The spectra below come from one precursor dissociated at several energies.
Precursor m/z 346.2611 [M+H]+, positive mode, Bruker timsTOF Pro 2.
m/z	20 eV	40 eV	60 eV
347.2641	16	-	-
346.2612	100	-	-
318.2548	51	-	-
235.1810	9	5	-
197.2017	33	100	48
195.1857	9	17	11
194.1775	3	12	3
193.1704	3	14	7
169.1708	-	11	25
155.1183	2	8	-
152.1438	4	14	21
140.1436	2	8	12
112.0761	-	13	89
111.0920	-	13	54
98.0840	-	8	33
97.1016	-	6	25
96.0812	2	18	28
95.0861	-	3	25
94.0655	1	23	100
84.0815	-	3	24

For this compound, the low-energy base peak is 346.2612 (C19H32N5O+) and the high-energy base peak is 94.0655 (C6H8N+).
Give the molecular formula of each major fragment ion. 197.2017 C12H25N2+, 195.1857 C12H23N2+, 194.1775 C12H22N2+, 193.1704 C12H21N2+, 169.1708 C10H21N2+, 152.1438 C10H18N+, 140.1436 C9H18N+, 112.0761 C6H10NO+. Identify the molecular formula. C19H31N5O. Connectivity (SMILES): O=C(Cn1cc(C2CC2)nn1)N1CCCN(CC2CCCCC2)CC1. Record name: 1-[4-(cyclohexylmethyl)-1,4-diazepan-1-yl]-2-(4-cyclopropyl-1H-1,2,3-triazol-1-yl)ethan-1-one.
